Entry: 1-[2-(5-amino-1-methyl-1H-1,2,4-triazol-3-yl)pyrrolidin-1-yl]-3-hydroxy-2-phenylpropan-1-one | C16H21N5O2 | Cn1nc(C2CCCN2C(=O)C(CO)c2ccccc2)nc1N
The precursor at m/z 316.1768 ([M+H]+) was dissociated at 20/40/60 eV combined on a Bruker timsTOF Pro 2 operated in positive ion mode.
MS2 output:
s above 30% of base peak	99.0673 [C3H7N4+] 103.0550 [C8H7+] 151.0988 [C7H11N4+] 168.1253 [C7H14N5+] 298.1668 [C16H20N5O+] 316.1775 [C16H22N5O2+]
m 5-30%	77.0394 [C6H5+] 95.0610 111.0673 [C4H7N4+] 121.0657 [C8H9O+] 139.0986 [C6H11N4+] 194.1048 [C8H12N5O+] 286.1667 [C15H20N5O+]
w below 5%	78.0350 [C5H4N+] 136.0752 [C8H10NO+]
